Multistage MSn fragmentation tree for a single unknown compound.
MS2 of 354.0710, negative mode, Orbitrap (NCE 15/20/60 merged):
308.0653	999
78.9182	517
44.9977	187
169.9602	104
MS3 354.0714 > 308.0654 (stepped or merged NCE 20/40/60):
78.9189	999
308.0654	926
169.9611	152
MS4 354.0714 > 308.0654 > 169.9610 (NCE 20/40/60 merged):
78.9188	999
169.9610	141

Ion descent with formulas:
C16H21BrNO3- -(CH2O2)-> C15H19BrNO- -(C9H14O)-> C6H5BrN-
ADDUCT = [M+HCOO]-
FORMULA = C15H20BrNO
SMILES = O=C(CCC1CCCCC1)Nc1cccc(Br)c1
